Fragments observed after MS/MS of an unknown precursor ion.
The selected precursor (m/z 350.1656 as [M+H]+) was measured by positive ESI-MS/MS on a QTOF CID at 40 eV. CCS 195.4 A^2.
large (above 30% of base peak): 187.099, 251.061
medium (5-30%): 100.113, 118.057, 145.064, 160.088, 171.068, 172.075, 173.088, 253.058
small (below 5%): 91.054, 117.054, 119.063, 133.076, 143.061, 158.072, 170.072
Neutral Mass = 349.1572
Precursor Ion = C16H24N5O2S+
Fragments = 251.061 C10H11N4O2S+; 187.099 C10H11N4+; 160.088 C9H10N3+; 118.057 C4H10N2S+; 100.113 C6H14N+
Formula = C16H23N5O2S
Rdbe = 8
Groups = sulfonamide; benzene ring
Smiles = CC(NS(=O)(=O)N1CCCCCC1)c1ccc(-n2cncn2)cc1
